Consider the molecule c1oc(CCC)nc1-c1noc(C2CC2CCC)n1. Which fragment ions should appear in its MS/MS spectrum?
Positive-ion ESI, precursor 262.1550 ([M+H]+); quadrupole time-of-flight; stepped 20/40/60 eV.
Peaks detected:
| m/z | rel. int. | ion |
|---|---|---|
| 111.081 | 100 |  |
| 262.156 | 58 | C14H20N3O2+ |
| 83.086 | 28 | C6H11+ |
| 152.082 | 10 | C7H10N3O+ |
| 206.093 | 3 | C10H12N3O2+ |
| 193.098 | 3 |  |
| 93.070 | 2 |  |
Ion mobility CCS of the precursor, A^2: 170.1
